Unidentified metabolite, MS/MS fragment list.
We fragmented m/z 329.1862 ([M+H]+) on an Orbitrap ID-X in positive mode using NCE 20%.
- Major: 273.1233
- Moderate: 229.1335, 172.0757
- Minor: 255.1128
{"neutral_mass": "328.1787", "formula": "C19H24N2O3", "groups": "carbamate, benzene ring, pyridine", "smiles": "CC(C)(C)OC(=O)NCCCOc1ccc(-c2ccccn2)cc1"}
